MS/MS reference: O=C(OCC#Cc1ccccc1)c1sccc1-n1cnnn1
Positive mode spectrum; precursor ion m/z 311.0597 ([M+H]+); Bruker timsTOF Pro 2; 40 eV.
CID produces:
{"productMz": [79.030, 95.991, 115.055, 128.051, 150.996, 168.081, 180.082],
 "RelativeIntensity": [3, 4, 100, 3, 5, 3, 5]}
